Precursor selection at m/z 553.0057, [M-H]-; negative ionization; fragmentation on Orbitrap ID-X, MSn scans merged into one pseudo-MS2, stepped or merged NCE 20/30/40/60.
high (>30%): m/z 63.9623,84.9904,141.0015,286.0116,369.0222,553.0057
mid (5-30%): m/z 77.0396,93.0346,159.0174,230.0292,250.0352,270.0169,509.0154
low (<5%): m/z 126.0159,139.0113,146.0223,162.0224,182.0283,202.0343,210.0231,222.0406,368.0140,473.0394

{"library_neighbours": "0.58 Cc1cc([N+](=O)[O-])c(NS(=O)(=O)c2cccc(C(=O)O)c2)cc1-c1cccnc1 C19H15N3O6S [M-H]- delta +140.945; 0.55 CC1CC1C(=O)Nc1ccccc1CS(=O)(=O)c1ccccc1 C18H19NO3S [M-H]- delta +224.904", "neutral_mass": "554.0138", "formula": "C21H13ClF6N2O5S", "fragments": "509.0154 C20H12ClF6N2O3S-, 473.0394 C20H11F6N2O3S-, 159.0174 C6H2F3N2-, 141.0015 C6H5O2S-, 93.0346 C6H5O-, 84.9904 CF3O-, 77.0396 C6H5-, 63.9623 O2S-", "smiles": "O=C(O)c1ccc(S(=O)(=O)N(Cc2ccc(OC(F)(F)F)cc2)c2ncc(C(F)(F)F)cc2Cl)cc1"}
